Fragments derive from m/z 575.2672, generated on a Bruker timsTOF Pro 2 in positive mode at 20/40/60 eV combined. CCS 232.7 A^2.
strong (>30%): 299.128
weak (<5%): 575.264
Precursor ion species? [2M+Na]+. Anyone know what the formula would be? C14H17FN4O. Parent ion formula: C28H34F2N8NaO2+. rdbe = 8.
